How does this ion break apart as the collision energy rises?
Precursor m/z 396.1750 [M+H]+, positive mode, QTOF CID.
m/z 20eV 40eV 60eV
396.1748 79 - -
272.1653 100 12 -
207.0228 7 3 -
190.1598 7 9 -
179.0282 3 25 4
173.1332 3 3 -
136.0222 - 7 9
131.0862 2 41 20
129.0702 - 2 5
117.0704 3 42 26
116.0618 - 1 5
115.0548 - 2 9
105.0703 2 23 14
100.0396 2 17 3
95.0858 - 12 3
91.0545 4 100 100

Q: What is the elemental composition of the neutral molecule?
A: C22H25N3O2S
Q: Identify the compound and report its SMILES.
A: CCC(c1ccccc1)C1CCCN1C(=O)CCc1nc(-c2cccs2)no1
